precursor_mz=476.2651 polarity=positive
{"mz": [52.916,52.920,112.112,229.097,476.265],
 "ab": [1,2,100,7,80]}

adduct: [M+H]+
formula: C27H33N5O3
fragments: 229.097 C13H13N2O2+, 112.112 C7H14N+
smiles: O=C(CN1CCCCCC1)Nc1cccc(NC(=O)C2CCN(c3nc4ccccc4o3)CC2)c1
instrument: Orbitrap ID-X
collision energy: NCE 20%
